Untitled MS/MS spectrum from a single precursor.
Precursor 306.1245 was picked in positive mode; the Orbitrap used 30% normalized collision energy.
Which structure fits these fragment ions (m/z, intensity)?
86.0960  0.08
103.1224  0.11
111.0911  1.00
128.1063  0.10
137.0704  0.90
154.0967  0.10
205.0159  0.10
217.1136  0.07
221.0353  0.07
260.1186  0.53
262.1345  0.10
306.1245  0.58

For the [M+H]+ case the neutral comes to 306.1245 - 1.0073 = 305.1172 Da.
5 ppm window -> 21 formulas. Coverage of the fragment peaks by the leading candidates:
C15H16FN3O3 -1.1 ppm, 100%
C9H17FN7O2P +2.2 ppm, 91%
C18H15N3O2 +2.6 ppm, 75%
C12H17F2N3O4 -4.9 ppm, 95%
The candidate C15H16FN3O3 wins on explained fragment intensity; error -1.1 ppm, RDBE 9.
Major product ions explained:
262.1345 C14H17FN3O+, loss of carbon dioxide (CO2)
260.1186 C14H15FN3O+, loss of formic acid (or H2O + CO) (CH2O2)
154.0967 C7H12N3O+, loss of C8H5FO2
137.0704 C7H9N2O+, loss of C8H8FNO2
111.0911 C6H11N2+, loss of C9H6FNO3
Which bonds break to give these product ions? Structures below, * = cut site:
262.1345 *C(NC(=O)c1c(C)nn(C)c1C)c1ccccc1F
260.1186 *C(NC(=O)c1c(C)nn(C)c1C)c1ccccc1F
154.0967 *NC(=O)c1c(C)nn(C)c1C
137.0704 *C(=O)c1c(C)nn(C)c1C
ID: Cc1nn(C)c(C)c1C(=O)NC(C(=O)O)c1ccccc1F  FORMULA: C15H16FN3O3
